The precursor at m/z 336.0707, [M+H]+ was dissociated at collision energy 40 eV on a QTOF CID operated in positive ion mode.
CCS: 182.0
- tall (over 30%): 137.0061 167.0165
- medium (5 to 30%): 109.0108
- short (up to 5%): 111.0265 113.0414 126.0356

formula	C16H14FNO4S
smiles	c1(NC(=O)c2cc3c(s2)CCOC3)ccc(CC(=O)O)c(F)c1
